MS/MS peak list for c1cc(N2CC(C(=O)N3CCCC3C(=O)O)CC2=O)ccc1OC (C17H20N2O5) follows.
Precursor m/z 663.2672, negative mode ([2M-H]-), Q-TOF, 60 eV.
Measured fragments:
# Dominant, > 30 %
331.129, 188.072, 152.072, 114.055
# Intermediate, 5–30 %
287.140, 216.066, 146.060, 138.092, 124.040
# Minor, ≤ 5 %
134.025
CCS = 252.1
